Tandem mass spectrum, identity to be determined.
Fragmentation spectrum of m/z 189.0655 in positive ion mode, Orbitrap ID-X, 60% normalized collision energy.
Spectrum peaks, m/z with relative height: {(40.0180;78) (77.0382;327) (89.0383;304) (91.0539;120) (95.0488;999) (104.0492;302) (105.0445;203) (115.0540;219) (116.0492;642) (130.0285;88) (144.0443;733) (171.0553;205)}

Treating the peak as [M+H]+ leaves a neutral of 189.0655 - 1.0073 = 188.0582 Da.
At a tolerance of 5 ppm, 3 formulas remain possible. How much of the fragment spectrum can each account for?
C7H12ClF3 +1.4 ppm, 0%
C10H8N2O2 -1.9 ppm, 100%
C5H9ClN6 +2.7 ppm, 2%
The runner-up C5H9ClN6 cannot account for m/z 77.0382, which C10H8N2O2 explains as C6H5+.
Top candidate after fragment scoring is C10H8N2O2 at -1.9 ppm with RDBE 8.
Reading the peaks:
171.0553 C10H7N2O+, loss of water (H2O)
77.0382 C6H5+, loss of C4H4N2O2; phenyl
Annotated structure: 3-phenyl-1H-pyrazole-4-carboxylic acid (C10H8N2O2), O=C(O)c1cn[nH]c1-c1ccccc1
